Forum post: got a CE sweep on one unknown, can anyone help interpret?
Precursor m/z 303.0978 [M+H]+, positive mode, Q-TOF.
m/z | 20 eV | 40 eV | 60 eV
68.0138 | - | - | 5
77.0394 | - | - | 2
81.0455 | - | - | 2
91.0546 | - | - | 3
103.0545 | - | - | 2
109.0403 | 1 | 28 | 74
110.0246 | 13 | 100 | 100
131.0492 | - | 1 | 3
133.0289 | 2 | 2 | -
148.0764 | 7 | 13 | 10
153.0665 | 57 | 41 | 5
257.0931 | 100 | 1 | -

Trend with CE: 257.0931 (C14H13N2O3+) dominant early, 110.0246 (C5H4NO2+) dominant late.
Fragmentation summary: 257.0931 C14H13N2O3+; 153.0665 C7H9N2O2+; 148.0764 C9H10NO+; 110.0246 C5H4NO2+; 109.0403 C5H5N2O+. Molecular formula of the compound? C15H14N2O5. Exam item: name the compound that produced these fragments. 4-(5-methyl-1,3-oxazole-4-carbonyl)-2,3,4,5-tetrahydro-1,4-benzoxazepine-5-carboxylic acid. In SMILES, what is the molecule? Cc1ocnc1C(=O)N1CCOc2ccccc2C1C(=O)O.
